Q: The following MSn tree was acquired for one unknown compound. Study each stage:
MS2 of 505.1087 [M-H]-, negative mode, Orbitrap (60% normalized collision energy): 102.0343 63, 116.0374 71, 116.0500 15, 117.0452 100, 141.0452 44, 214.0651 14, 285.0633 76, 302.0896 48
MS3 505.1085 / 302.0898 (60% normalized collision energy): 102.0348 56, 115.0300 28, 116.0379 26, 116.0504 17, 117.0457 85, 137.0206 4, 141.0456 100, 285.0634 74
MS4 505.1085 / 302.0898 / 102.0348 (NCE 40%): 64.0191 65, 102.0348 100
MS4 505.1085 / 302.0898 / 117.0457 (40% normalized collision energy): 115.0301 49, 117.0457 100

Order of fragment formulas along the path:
C24H15F6N4O2-, minus C8H4F3NO2 gives C16H11F3N3-, minus C9H7F3N2 gives C7H4N-
C24H15F6N4O2-, minus C8H4F3NO2 gives C16H11F3N3-, minus C9H6F3N gives C7H5N2-
Predicted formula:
C24H16F6N4O2
Identified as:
Metaflumizone
Give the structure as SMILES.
N#Cc1ccc(CC(=NNC(=O)Nc2ccc(OC(F)(F)F)cc2)c2cccc(C(F)(F)F)c2)cc1
